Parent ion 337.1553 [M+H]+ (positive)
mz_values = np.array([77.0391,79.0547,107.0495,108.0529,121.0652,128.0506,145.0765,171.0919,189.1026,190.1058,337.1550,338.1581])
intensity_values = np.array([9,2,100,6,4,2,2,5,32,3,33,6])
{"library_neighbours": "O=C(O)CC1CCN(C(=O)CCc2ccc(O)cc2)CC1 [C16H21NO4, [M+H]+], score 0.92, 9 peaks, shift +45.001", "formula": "C20H20N2O3", "diagnostic_ions": "107.0495 = hydroxybenzyl, 77.0391 = phenyl", "smiles": "N#Cc1cccc(C2CN(C(=O)CCc3ccc(O)cc3)CCO2)c1", "instrument": "Bruker timsTOF Pro 2", "collision_energy": "stepped 20/40/60 eV", "ccs": "183.7"}
